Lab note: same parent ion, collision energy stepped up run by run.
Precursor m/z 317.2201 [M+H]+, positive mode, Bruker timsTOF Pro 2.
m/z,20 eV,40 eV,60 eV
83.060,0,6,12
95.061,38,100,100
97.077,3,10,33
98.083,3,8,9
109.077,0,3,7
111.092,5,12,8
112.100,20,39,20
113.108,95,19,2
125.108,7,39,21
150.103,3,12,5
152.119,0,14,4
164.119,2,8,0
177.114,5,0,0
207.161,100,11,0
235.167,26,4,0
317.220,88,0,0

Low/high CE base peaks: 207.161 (C11H19N4+) / 95.061 (C5H7N2+).
1. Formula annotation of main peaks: 235.167 C11H19N6+, 207.161 C11H19N4+, 152.119 C8H14N3+, 150.103 C8H12N3+, 125.108 C7H13N2+, 113.108 C6H13N2+, 112.100 C6H12N2+, 111.092 C6H11N2+
2. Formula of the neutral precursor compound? C15H24N8
3. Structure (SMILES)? CC1CN(Cc2nnnn2C2CC2)CCN1Cc1nccn1C
